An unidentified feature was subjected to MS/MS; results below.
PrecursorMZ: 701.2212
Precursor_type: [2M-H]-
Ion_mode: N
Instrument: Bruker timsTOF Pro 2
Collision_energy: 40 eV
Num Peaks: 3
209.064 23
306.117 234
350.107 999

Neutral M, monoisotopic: 351.1140. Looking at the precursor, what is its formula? C34H41N2O10S2-. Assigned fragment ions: 350.107 C17H20NO5S-, 306.117 C16H20NO3S-. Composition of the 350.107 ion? C17H20NO5S-. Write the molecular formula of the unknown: C17H21NO5S. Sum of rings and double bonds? 8. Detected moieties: carboxylic acid, amide, sulfone, benzene ring, pyrrolidine. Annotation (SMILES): O=C(O)C1CCN(C(=O)c2ccc(S(=O)(=O)C3CCCC3)cc2)C1.
